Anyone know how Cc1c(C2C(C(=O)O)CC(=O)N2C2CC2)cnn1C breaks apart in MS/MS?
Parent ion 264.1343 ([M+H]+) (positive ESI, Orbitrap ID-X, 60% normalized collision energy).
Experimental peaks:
56.0493 59%
58.0649 35%
68.0493 14%
79.0540 20%
94.0650 30%
96.0807 100%
97.0759 59%
107.0603 32%
108.0807 19%
109.0760 11%
133.0761 34%
135.0917 57%
